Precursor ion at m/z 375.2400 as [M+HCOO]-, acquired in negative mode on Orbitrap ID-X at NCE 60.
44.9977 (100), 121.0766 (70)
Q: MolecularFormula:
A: C19H30N4O
Q: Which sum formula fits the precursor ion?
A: C20H31N4O3-
Q: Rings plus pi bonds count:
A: 7
Q: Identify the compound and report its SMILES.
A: Cc1ccc(NC(=O)NCC2CCCN2C2CCCCC2)c(C)n1
